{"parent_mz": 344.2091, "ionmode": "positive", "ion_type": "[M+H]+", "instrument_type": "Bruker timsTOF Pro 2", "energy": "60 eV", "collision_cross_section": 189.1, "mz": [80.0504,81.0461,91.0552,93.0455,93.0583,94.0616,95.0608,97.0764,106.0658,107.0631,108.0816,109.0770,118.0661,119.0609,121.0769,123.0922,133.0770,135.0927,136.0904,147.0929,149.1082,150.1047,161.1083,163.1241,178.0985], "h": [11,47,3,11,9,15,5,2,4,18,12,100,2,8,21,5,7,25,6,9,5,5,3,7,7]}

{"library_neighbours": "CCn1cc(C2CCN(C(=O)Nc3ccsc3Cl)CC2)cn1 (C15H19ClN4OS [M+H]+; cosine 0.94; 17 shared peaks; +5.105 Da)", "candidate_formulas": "C12H31Cl2N7 (+0.1 ppm), C13H28F3N5S (+0.2 ppm), C16H30N3O3P (-1.9 ppm), C9H27FN9O2P (+2.6 ppm), C18H25N5O2 (+2.9 ppm); 27 CHNOPSFCl formulas within 10 ppm", "formula": "C18H25N5O2", "smiles": "CCn1cc(C2CCN(C(=O)Nc3c(C)noc3C3CC3)CC2)cn1", "name": "N-(5-cyclopropyl-3-methyl-1,2-oxazol-4-yl)-4-(1-ethyl-1H-pyrazol-4-yl)piperidine-1-carboxamide"}
